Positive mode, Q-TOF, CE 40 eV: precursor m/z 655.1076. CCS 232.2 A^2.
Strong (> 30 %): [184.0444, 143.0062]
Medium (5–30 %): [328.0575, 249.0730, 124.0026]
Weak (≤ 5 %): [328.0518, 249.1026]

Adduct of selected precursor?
[2M+H]+
Exact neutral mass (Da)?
327.0496
Chemical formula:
C15H15ClFNO2S
Which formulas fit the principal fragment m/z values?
143.0062 C7H5ClF+
Record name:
N-[(4-chloro-3-fluorophenyl)methyl]-3-methanesulfonyl-4-methylaniline
In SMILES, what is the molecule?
Cc1ccc(NCc2ccc(Cl)c(F)c2)cc1S(C)(=O)=O
